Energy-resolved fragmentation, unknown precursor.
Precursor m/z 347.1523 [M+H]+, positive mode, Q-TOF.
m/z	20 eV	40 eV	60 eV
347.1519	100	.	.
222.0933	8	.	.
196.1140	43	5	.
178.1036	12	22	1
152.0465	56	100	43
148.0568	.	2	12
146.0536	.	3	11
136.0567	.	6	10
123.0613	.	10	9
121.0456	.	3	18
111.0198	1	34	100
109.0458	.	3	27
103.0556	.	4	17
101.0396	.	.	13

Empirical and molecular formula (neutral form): C17H19FN4O3. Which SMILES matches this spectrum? COc1cc(NC(=O)N2CC(C)OC(c3ccc(F)cc3)C2)ncn1. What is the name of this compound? 2-(4-fluorophenyl)-N-(6-methoxypyrimidin-4-yl)-6-methylmorpholine-4-carboxamide.
